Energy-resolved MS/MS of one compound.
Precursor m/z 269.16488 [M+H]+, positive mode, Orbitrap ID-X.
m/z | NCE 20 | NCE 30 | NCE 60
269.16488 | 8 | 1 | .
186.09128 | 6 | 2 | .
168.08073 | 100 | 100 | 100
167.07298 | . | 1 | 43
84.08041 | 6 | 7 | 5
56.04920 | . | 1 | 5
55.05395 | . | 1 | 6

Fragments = 168.08073 C12H10N+, 167.07298 C12H9N+
Formula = C17H20N2O
Smiles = c1ccnc(C(OC2CCNCC2)c2ccccc2)c1
Name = 2-(Phenyl(piperidin-4-yloxy)methyl)pyridine
